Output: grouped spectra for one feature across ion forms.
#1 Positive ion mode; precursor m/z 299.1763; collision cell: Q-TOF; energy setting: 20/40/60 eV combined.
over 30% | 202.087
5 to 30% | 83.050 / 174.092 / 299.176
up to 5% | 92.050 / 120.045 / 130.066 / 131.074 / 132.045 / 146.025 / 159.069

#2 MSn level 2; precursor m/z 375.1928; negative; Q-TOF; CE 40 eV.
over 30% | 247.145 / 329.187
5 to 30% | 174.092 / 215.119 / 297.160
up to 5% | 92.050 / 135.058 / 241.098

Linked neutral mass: 330.1952 from 299.1763 as [M+H-CH3OH]+, 330.1946 from 375.1928 as [M+HCOO]-
What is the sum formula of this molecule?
C19H26N2O3
Determine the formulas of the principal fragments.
from the [M+HCOO]- precursor, 329.187 C19H25N2O3-, 297.160 C18H21N2O2-, 247.145 C14H19N2O2-, 215.119 C13H15N2O-, 174.092 C11H12NO-
Tentative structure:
COC(C)(CNC(=O)c1cccc(NC(=O)C2CC2C)c1)C1CC1
